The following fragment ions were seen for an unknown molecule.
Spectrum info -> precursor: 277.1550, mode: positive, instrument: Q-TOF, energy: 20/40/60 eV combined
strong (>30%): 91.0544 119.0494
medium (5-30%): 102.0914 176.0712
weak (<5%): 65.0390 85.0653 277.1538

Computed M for [M+H]+: 277.1550 - 1.0073 = 276.1477
13 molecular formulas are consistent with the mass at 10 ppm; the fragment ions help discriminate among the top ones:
C15H20N2O3 +1.2 ppm, 100%
C8H20N8OS -1.3 ppm, 51%
C9H21N6O2P +4.9 ppm, 51%
C8H17FN8O2 +6.8 ppm, 51%
Consensus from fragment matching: C15H20N2O3 (+1.2 ppm error, RDBE 7).
Fragment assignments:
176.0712 C10H10NO2+, loss of C5H11NO
119.0494 C8H7O+, loss of C7H14N2O2
102.0914 C5H12NO+, loss of C10H9NO2
91.0544 C7H7+, loss of C8H14N2O3
85.0653 C5H9O+, loss of C10H12N2O2
Thus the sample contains 2-[(2-methylphenyl)formamido]-N-(oxan-3-yl)acetamide (C15H20N2O3), drawn as Cc1ccccc1C(=O)NCC(=O)NC1CCCOC1.
Configuration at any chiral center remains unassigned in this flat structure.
